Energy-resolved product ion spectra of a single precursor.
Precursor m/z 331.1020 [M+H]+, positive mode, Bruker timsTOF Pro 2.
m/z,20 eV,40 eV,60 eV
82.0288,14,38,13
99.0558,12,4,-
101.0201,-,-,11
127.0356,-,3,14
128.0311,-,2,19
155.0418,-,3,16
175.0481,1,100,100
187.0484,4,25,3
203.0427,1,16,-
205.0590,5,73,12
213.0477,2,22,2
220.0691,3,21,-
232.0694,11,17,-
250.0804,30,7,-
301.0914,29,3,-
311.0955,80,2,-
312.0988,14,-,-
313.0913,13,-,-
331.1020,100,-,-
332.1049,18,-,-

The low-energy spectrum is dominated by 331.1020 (C13H14F3N4O3+), the high-energy spectrum by 175.0481 (C7H6F3N2+).
- Based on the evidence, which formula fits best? C13H13F3N4O3
- SMILES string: O=C(Cn1nc(C(F)(F)F)c2c1CCOC2)NCc1cocn1
